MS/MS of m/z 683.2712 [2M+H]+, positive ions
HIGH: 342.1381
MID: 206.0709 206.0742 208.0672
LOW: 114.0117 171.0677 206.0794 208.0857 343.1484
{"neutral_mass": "341.1310", "formula": "C17H19N5OS", "precursor_ion": "C34H39N10O2S2+", "smiles": "Cc1ccc(Cc2nnc(NC(=O)NC3CCCC3C#N)s2)cc1", "instrument": "Bruker timsTOF Pro 2", "collision_energy": "40 eV", "ccs": "278.0"}
